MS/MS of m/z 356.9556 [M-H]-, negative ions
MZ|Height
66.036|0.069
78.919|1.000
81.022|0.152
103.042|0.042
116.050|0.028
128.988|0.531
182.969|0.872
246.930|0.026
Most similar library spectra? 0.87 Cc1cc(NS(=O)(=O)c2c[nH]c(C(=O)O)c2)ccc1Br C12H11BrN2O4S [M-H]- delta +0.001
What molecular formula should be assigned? C12H11BrN2O4S
What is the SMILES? O=S(=O)(Nc1ccc(C)cc1Br)c1c[nH]c(C(=O)O)c1
Instrument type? Bruker timsTOF Pro 2
Energy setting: 40 eV
Collision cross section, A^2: 166.0
